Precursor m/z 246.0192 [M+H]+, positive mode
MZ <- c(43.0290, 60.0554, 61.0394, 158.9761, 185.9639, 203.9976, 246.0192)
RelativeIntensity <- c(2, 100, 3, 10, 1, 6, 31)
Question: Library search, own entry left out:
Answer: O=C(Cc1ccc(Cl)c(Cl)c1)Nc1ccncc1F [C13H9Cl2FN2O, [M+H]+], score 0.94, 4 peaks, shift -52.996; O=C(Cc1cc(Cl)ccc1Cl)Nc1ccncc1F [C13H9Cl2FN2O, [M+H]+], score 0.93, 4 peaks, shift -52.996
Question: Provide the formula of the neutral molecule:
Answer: C9H9Cl2N3O
Question: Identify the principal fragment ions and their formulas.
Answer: 158.9761 C7H5Cl2+, 60.0554 CH6N3+
Question: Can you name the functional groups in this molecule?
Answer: guanidine, benzene ring, aryl chloride
Question: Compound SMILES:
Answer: NC(N)=NC(=O)Cc1c(Cl)cccc1Cl
Question: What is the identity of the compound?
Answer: guanfacine
Question: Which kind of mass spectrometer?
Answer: Orbitrap ID-X
Question: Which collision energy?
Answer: NCE 20%
